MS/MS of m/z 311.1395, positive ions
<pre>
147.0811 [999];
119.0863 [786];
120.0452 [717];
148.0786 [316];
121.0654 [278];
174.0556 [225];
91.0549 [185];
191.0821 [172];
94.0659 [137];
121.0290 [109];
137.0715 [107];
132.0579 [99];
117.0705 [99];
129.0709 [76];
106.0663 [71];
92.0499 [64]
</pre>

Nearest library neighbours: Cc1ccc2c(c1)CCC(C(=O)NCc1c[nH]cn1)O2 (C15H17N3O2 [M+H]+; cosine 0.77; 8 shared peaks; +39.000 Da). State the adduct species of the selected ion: [M+H]+. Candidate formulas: C18H18N2O3 (+1.6 ppm), C10H19F5N2O3 (+2.1 ppm), C17H23ClO3 (-4.3 ppm), C13H27ClN2S2 (+5.8 ppm); 39 CHNOPSFCl formulas within 10 ppm. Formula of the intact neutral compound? C18H18N2O3. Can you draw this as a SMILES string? C1CC(C(=O)Nc2ccc(C(N)=O)cc2)Oc2ccc(C)cc21. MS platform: Bruker timsTOF Pro 2. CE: 40 eV. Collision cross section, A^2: 185.8.
